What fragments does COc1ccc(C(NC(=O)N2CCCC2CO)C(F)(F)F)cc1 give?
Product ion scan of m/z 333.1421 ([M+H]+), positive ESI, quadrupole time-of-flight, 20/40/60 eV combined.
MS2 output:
84.0814[260] = C5H10N+
85.0654[45] = C5H9O+
91.0547[20] = C7H7+
102.0919[899] = C5H12NO+
109.0454[24]
128.0712[332] = C6H10NO2+
139.0561[678]
174.0531[29] = C8H7F3N+
189.0530[1000] = C9H8F3O+
333.1432[774] = C15H20F3N2O3+
